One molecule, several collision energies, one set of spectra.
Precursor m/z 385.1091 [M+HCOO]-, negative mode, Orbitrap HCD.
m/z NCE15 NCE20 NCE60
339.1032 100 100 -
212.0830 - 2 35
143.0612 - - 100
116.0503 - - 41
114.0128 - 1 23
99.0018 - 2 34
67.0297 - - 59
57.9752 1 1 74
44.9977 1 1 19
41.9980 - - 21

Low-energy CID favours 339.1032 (C16H15N6OS-), whereas high-energy CID favours 143.0612 (C9H7N2-).
Formula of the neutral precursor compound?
C16H16N6OS
Identify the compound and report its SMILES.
C1C(NC(=O)c2cccc(-n3cccn3)c2)CN1c1nnc(C)s1
